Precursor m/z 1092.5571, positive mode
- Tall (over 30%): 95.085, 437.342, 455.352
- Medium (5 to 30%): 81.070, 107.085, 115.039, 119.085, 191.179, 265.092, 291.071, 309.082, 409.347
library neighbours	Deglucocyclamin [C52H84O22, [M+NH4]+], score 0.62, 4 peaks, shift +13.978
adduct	[M+NH4]+
formula	C52H82O23
precursor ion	C52H86NO23+
smiles	CC1(C)CCC2(C(=O)OC3OC(CO)C(O)C(O)C3O)C(O)CC3(C)C(=CCC4C5(C)CCC(OC6OC(C(=O)O)C(OC7OCC(O)C(O)C7O)C(OC7OCC(O)(CO)C7O)C6O)C(C)(C)C5CCC43C)C2C1
instrument	Orbitrap ID-X
collision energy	NCE 15/20/60 merged
